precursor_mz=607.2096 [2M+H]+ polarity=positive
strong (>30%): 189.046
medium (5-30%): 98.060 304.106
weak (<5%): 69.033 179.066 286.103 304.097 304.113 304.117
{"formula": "C15H14FN3O3", "fragments": "189.046 C10H6FN2O+; 98.060 C5H8NO+", "rdbe": "10", "smiles": "C(=O)(OCC1CCC(=O)N1)c1c[nH]nc1-c1ccc(F)cc1", "name": "(5-oxopyrrolidin-2-yl)methyl 3-(4-fluorophenyl)-1H-pyrazole-4-carboxylate", "instrument": "Bruker timsTOF Pro 2", "collision_energy": "40 eV", "ccs": "223.8"}
